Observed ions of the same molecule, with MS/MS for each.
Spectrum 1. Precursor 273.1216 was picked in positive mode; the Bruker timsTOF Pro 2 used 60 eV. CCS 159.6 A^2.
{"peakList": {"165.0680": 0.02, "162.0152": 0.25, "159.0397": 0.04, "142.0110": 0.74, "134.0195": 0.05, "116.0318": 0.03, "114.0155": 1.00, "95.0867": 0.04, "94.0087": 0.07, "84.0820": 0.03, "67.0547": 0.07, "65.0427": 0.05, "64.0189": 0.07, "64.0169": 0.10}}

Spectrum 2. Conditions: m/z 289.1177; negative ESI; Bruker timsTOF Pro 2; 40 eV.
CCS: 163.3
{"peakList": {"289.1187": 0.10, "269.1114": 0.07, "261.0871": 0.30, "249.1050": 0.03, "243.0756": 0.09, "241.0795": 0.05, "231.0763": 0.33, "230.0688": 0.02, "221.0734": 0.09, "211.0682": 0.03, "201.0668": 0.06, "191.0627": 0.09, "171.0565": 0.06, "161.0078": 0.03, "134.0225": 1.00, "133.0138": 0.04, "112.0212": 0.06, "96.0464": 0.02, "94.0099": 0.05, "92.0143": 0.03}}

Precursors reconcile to 290.1249 from 273.1216 as [M+H-H2O]+; 290.1250 from 289.1177 as [M-H]-.
{"formula": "C13H17F3N2O2", "fragments": "from the [M+H-H2O]+ precursor, 142.0110 C6H2F2NO+; 114.0155 C5H2F2N+; 94.0087 C5HFN+; 67.0547 C5H7+; 64.0169 C4H2N+", "smiles": "O=C(NCC1(CCO)CCC1)c1ccc(C(F)(F)F)[nH]1"}
